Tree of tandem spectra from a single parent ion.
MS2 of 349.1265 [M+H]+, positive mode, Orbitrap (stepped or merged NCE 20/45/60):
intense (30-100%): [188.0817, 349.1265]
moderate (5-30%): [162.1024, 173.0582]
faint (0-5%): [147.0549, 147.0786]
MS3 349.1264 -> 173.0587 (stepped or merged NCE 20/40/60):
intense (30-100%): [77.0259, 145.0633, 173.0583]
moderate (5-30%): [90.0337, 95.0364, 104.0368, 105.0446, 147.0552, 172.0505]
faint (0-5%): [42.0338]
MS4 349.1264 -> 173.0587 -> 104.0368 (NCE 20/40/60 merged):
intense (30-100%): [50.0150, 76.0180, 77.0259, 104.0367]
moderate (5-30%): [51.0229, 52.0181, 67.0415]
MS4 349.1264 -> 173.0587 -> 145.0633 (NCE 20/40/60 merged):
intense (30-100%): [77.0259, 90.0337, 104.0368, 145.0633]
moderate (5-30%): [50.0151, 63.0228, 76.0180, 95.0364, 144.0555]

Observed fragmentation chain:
C17H16F3N4O+ -(C8H9F3N)-> C9H7N3O+ -(C3H3NO)-> C6H4N2+
C17H16F3N4O+ -(C8H9F3N)-> C9H7N3O+ -(CO)-> C8H7N3+
What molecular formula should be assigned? C17H15F3N4O
Which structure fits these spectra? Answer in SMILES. Cc1nc2cc(NC(=O)Nc3cccc(C(F)(F)F)c3)ccc2n1C
